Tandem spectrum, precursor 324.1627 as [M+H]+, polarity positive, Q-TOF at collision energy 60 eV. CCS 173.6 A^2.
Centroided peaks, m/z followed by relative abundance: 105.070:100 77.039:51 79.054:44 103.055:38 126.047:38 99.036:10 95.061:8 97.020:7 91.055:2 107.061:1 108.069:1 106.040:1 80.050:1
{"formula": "C18H18FN5", "smiles": "Fc1cnc(N2CCc3c(ncn3CCc3ccccc3)C2)nc1"}
